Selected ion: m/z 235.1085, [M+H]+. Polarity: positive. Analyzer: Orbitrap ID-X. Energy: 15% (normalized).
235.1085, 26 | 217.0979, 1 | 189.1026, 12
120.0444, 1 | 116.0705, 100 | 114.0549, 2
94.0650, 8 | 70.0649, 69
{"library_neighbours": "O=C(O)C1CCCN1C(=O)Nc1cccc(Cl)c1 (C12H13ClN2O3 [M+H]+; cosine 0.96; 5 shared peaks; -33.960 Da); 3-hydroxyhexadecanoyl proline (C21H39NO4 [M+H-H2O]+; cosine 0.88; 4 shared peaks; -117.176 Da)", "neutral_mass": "234.1004", "formula": "C12H14N2O3", "fragments": "189.1026 C11H13N2O+; 116.0705 C5H10NO2+; 94.0650 C6H8N+; 70.0649 C4H8N+", "diagnostic_ions": "70.0649 = pyrrolinium (proline/pyrrolidine immonium)", "name": "1-(Phenylcarbamoyl)proline", "smiles": "OC(=O)C1CCCN1C(=O)Nc1ccccc1"}
